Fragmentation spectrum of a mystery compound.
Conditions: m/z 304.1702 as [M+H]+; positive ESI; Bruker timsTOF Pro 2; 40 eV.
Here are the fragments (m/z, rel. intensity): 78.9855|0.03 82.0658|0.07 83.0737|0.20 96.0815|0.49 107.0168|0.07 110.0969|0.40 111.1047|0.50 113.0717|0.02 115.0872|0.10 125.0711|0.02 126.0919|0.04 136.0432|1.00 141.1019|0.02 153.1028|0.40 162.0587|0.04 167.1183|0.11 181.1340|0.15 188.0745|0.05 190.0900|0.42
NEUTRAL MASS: 303.1617
FORMULA: C13H25N3O3S
SMILES: CCN1CCN(C2CCN(CCS(C)(=O)=O)CC2)C1=O
NAME: 1-ethyl-3-[1-(2-methanesulfonylethyl)piperidin-4-yl]imidazolidin-2-one
